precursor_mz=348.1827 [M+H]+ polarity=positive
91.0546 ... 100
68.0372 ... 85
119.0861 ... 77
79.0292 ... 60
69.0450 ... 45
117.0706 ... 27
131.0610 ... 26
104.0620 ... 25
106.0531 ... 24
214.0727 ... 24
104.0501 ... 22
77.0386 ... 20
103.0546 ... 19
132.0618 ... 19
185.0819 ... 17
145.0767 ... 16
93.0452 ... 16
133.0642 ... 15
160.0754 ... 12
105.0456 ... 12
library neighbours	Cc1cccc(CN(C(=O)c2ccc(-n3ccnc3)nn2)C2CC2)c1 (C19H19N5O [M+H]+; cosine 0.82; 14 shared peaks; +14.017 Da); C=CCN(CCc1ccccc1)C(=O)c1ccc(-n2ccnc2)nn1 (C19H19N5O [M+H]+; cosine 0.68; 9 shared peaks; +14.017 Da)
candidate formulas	C20H21N5O (+2.3 ppm), C12H22F5N5O (+2.8 ppm), C12H25F4N5S (-3.6 ppm), C11H27ClFN5O4 (+5.4 ppm), C15H27FN3O3P (-5.7 ppm); 39 CHNOPSFCl formulas within 10 ppm
formula	C20H21N5O
fragments	214.0727 C10H8N5O+; 119.0861 C9H11+; 117.0706 C9H9+; 104.0620 C8H8+; 91.0546 C7H7+; 79.0292 C4H3N2+; 69.0450 C3H5N2+; 68.0372 C3H4N2+
name	N-cyclopropyl-N-[(4-ethylphenyl)methyl]-6-(1H-imidazol-1-yl)pyridazine-3-carboxamide
smiles	CCc1ccc(CN(C(=O)c2ccc(-n3ccnc3)nn2)C2CC2)cc1
instrument	Bruker timsTOF Pro 2
collision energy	60 eV
ccs	196.8
